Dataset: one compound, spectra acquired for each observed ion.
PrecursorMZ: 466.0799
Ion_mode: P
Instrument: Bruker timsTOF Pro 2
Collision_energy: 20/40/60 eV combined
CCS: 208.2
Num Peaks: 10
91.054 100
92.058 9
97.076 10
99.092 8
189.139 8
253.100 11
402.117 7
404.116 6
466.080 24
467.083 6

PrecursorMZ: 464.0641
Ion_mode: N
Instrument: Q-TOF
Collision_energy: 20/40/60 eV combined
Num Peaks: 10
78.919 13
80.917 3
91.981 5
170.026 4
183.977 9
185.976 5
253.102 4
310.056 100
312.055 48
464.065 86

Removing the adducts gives 465.0726 from 466.0799 as [M+H]+, 465.0714 from 464.0641 as [M-H]-.
Give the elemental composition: C20H24BrN3O3S. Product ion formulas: from the [M-H]- precursor, 310.056 C13H17BrN3O-; 253.102 C12H17N2O2S-; 183.977 C7H7BrN-; 91.981 CH2NO2S-; 78.919 Br-. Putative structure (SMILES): Cc1cc(Br)ccc1NC(=O)CN1CCN(S(=O)(=O)Cc2ccccc2)CC1. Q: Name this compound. N-(4-bromo-2-methylphenyl)-2-(4-phenylmethanesulfonylpiperazin-1-yl)acetamide.
